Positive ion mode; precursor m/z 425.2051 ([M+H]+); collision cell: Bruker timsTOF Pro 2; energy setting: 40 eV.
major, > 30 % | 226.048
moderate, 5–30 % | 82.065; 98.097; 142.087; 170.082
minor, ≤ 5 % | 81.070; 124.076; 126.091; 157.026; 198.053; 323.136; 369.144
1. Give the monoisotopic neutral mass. 424.1974
2. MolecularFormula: C22H27F3N2O3
3. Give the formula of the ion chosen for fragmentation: C22H28F3N2O3+
4. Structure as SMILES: Cn1c(C(=O)N2CCC(C)(C(=O)OC(C)(C)C)CC2)cc2cc(C(F)(F)F)ccc21
